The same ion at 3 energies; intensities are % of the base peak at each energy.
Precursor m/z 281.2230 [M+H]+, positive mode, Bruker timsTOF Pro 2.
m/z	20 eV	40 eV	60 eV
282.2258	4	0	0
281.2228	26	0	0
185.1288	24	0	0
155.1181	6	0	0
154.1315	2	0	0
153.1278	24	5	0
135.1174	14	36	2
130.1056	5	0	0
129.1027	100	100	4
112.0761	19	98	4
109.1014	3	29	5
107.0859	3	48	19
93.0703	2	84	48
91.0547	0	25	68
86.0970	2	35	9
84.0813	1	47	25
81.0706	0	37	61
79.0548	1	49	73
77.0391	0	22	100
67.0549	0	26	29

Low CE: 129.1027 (C6H13N2O+) most intense. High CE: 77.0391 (C6H5+) most intense.
Fragments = 185.1288 C9H17N2O2+, 153.1278 C10H17O+, 135.1174 C10H15+, 129.1027 C6H13N2O+, 112.0761 C6H10NO+, 109.1014 C8H13+, 107.0859 C8H11+, 93.0703 C7H9+
Formula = C16H28N2O2
Name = 3-cyclobutyl-3-methyl-1-{1-oxaspiro[5.5]undecan-4-yl}urea
Smiles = CN(C(=O)NC1CCOC2(CCCCC2)C1)C1CCC1
